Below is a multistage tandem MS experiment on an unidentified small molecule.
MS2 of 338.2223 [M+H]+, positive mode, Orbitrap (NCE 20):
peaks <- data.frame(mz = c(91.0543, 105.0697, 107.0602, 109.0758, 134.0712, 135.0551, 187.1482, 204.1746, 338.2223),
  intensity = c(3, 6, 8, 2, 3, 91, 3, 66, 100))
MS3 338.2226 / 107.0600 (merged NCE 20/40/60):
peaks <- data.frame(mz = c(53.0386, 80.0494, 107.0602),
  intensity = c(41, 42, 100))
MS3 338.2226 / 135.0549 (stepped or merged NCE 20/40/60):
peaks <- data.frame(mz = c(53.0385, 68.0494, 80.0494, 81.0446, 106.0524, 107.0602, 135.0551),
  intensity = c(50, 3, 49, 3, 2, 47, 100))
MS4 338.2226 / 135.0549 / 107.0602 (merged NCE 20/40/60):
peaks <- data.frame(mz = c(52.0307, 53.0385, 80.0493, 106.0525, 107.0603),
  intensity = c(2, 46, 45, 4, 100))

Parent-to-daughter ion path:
C21H28N3O+, minus C15H21NO gives C6H7N2+
C21H28N3O+, minus C14H21N gives C7H7N2O+, minus CO gives C6H7N2+
formula: C21H27N3O
smiles: O=C(NCC1(Cc2ccccc2)CCCCC1)C1CC1c1c[nH]cn1
name: rac-(1R,2R)-N-[(1-benzylcyclohexyl)methyl]-2-(1H-imidazol-4-yl)cyclopropane-1-carboxamide
